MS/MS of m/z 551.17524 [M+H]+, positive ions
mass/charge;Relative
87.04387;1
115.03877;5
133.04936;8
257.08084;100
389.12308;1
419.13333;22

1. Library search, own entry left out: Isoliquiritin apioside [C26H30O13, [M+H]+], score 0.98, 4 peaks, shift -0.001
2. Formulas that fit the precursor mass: C31H32ClO5P (+0.7 ppm), C26H30O13 (-1.2 ppm), C19H27F5N4O9 (-3.4 ppm); 311 CHNOPSFCl formulas within 5 ppm
3. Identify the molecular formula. C26H30O13
4. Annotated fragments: 419.13333 C21H23O9+; 257.08084 C15H13O4+; 133.04936 C5H9O4+; 115.03877 C5H7O3+
5. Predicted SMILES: O=C(C=Cc1ccc(O)cc1)c1ccc(OC2OC(CO)C(O)C(O)C2OC2OCC(O)(CO)C2O)cc1O
6. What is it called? Licraside
7. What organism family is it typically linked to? Fabaceae
8. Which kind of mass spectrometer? Orbitrap ID-X
9. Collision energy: 15% (normalized)
